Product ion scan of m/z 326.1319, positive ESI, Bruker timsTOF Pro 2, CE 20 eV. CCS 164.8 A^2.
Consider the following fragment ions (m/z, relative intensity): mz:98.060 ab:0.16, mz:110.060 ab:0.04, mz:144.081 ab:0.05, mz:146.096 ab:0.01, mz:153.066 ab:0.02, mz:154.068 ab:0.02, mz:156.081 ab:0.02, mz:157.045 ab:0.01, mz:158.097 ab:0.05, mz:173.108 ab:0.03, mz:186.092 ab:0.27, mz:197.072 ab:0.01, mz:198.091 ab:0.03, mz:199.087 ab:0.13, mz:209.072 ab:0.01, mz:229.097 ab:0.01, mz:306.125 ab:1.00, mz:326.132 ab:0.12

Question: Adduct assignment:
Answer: [M+H]+
Question: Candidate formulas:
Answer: C15H17F2N3O3 (+2.5 ppm), C13H14F3N7 (-5.1 ppm), C12H24ClN3O3S (+5.9 ppm), C17H24ClNOS (-6.4 ppm); 46 CHNOPSFCl formulas within 10 ppm
Question: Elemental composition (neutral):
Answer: C15H17F2N3O3
Question: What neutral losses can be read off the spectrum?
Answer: FH (hydrogen fluoride) to 306.125
Question: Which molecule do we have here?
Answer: 1-{[3-(difluoromethoxy)phenyl]methyl}-3-[(3,5-dimethyl-1,2-oxazol-4-yl)methyl]urea
Question: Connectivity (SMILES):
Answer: Cc1noc(C)c1CNC(=O)NCc1cccc(OC(F)F)c1
